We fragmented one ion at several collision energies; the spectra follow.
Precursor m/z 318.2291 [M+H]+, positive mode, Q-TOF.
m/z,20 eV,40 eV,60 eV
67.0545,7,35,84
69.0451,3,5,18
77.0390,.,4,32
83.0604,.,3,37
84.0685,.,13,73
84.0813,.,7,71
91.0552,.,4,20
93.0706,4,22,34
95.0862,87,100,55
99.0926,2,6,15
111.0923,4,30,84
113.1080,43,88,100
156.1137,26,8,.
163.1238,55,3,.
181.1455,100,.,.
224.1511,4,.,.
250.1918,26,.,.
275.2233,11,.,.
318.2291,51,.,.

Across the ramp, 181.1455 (C9H17N4+) is the base peak at the low end and 113.1080 (C6H13N2+) at the high end.
- Fragmentation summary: 250.1918 C14H24N3O+; 181.1455 C9H17N4+; 163.1238 C10H15N2+; 156.1137 C7H14N3O+; 113.1080 C6H13N2+; 111.0923 C6H11N2+; 99.0926 C5H11N2+; 95.0862 C7H11+
- State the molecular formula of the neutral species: C17H27N5O
- Inferred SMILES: CCN1CCN(C(=O)NC(C2CC2)C2CC2)CC1c1ncc[nH]1
